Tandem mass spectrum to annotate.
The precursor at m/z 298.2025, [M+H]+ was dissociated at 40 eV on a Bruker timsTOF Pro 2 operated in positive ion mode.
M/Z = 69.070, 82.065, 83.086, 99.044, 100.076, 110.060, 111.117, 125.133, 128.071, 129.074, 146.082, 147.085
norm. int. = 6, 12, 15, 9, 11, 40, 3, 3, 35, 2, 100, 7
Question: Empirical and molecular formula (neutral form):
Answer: C16H27NO4
Question: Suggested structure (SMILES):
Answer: CC1(C)CCC(CC(=O)N2CCC(O)(C(=O)O)CC2)CC1
